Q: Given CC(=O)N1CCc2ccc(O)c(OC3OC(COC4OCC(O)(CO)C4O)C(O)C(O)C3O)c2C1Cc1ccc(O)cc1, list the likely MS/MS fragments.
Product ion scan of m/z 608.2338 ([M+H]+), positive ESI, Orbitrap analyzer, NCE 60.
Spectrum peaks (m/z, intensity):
strong (>30%): 107.0492 [C7H7O+] 161.0599 [C10H9O2+] 255.1019 [C16H15O3+] 272.1285 [C16H18NO3+]
medium (5-30%): 69.0335 [C4H5O+] 85.0285 [C4H5O2+] 115.0544 [C9H7+] 121.0650 [C8H9O+] 123.0441 [C7H7O2+] 136.0759 [C8H10NO+] 137.0599 [C8H9O2+] 143.0494 [C10H7O+] 145.0650 [C10H9O+] 164.0710 [C9H10NO2+] 178.0867 [C10H12NO2+] 206.0817 [C11H12NO3+] 209.0966 [C15H13O+] 237.0914 [C16H13O2+]
weak (<5%): 97.0285 [C5H5O2+] 314.1393 [C18H20NO4+]
